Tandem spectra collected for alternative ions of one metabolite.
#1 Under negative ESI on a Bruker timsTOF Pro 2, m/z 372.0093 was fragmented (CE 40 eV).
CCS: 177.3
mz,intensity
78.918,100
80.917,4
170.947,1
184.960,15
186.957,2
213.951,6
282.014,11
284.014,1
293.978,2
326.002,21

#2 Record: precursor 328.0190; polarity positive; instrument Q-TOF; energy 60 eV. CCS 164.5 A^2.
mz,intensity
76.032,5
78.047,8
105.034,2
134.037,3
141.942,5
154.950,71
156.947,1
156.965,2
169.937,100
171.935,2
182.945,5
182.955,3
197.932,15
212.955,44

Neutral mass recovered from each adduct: 327.0111 from 372.0093 as [M+HCOO]-; 327.0117 from 328.0190 as [M+H]+.
Which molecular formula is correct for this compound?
C13H14BrNO4
Annotate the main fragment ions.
from the [M+H]+ precursor, 212.955 C8H6BrO2+; 197.932 C7H3BrO2+; 169.937 C6H3BrO+; 154.950 C6H4Br+; 78.047 C6H6+
Structure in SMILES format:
COc1cc(Br)ccc1C(=O)N1CCC(C(=O)O)C1
